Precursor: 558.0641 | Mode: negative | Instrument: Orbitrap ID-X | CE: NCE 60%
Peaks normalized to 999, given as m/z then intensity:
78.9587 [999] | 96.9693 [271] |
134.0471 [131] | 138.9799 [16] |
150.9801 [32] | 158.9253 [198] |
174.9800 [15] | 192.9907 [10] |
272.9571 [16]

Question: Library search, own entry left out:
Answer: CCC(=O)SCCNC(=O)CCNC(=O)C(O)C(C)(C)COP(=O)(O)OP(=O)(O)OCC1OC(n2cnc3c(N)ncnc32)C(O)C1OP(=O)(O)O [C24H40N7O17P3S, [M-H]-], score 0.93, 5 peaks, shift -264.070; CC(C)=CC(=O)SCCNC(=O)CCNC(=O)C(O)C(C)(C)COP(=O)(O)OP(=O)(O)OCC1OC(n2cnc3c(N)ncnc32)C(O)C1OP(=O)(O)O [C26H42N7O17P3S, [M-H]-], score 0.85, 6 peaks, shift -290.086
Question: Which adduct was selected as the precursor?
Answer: [M-H]-
Question: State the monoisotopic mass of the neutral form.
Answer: 559.0717
Question: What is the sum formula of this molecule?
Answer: C15H23N5O14P2
Question: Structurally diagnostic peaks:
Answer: 134.0471 = deprotonated adenine, 96.9693 = dihydrogen phosphate, 78.9587 = metaphosphate
Question: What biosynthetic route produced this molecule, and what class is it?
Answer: Carbohydrates / Nucleosides
Question: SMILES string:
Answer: Nc1ncnc2c1ncn2C1OC(COP(=O)(O)OP(=O)(O)OCC(O)C(O)C(O)C=O)C(O)C1O
Question: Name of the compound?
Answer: Adenosine 5'-diphosphoribose
Question: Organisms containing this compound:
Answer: Phaseolus vulgaris
